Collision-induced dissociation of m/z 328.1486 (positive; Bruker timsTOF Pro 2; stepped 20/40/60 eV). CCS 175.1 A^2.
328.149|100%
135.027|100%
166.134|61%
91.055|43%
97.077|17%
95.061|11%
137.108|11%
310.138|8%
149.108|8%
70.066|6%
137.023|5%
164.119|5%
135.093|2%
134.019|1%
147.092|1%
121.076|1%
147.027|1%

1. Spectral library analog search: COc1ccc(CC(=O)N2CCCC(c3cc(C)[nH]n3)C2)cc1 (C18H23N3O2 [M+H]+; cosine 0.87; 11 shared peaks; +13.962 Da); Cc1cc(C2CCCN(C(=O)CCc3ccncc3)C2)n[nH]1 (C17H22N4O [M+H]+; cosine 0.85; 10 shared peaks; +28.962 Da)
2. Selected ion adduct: [M+H]+
3. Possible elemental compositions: C18H21N3OS (+2.4 ppm), C8H19F2N9OS (+3.6 ppm), C14H21N3O6 (-5.2 ppm), C12H26ClN3O3S (+9.1 ppm), C18H18FN3O2 (+9.2 ppm); 41 CHNOPSFCl formulas within 10 ppm
4. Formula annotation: C18H21N3OS
5. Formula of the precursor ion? C18H22N3OS+
6. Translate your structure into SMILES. Cc1cc(C2CCCN(C(=O)C3CSc4ccccc43)C2)n[nH]1
